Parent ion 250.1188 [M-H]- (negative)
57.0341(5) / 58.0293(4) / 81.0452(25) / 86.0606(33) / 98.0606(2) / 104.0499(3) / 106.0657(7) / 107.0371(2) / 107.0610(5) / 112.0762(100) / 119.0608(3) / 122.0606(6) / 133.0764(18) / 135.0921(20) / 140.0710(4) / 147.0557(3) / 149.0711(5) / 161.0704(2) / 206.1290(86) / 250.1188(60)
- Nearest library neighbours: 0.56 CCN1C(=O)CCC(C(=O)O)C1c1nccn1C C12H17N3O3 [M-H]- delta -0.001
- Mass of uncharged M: 251.1270
- Which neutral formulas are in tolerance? C10H19F2N3S (-2.8 ppm), C12H20ClF2N (+3.4 ppm), C12H17N3O3 (-3.6 ppm); 4 CHNOPSFCl formulas within 5 ppm
- Elemental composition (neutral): C12H17N3O3
- Which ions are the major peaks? 206.1290 C11H16N3O-, 135.0921 C8H11N2-, 133.0764 C8H9N2-, 122.0606 C7H8NO-, 112.0762 C6H10NO-, 106.0657 C7H8N-, 86.0606 C4H8NO-, 81.0452 C4H5N2-
- Give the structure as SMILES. CCN1C(=O)CCC(C(=O)O)C1c1cnn(C)c1
- Which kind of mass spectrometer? Orbitrap ID-X
- Which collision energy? 30% (normalized)
